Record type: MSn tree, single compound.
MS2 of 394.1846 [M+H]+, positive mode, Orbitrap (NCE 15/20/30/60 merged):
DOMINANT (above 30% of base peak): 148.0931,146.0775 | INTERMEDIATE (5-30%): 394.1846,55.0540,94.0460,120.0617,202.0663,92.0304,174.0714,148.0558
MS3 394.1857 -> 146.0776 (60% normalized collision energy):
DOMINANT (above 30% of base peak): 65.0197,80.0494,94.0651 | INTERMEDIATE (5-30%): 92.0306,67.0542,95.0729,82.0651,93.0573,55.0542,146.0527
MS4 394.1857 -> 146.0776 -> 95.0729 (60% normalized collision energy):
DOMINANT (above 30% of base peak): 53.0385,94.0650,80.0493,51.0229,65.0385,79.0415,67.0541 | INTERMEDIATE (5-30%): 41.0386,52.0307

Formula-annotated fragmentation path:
C19H23F3N5O+ -(C12H13FN4O)-> C7H10F2N+ -(CHF2)-> C6H9N+
Formula	C19H22F3N5O
Smiles	O=C(NC1CCN(CC(F)F)CC1)c1nnn(-c2ccc(F)cc2)c1C1CC1
